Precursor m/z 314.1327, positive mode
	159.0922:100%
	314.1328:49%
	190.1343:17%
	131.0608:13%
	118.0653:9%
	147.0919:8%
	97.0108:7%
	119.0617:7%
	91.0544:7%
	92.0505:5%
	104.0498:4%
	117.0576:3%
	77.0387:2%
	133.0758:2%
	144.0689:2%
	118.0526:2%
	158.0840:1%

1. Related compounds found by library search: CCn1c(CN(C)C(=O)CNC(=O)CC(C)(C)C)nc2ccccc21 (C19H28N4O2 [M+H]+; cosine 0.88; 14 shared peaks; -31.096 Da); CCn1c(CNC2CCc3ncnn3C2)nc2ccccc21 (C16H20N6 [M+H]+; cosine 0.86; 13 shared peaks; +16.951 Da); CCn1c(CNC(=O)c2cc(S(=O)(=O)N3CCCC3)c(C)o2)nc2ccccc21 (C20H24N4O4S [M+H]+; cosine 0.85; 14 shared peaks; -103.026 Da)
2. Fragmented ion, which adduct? [M+H]+
3. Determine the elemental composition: C17H19N3OS
4. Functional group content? amide; benzene ring; thiophene; imidazole
5. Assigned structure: O=C(Cc1cccs1)N(C)Cc1nc2ccccc2n1CC
6. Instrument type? Bruker timsTOF Pro 2
7. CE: stepped 20/40/60 eV
8. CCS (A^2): 170.2
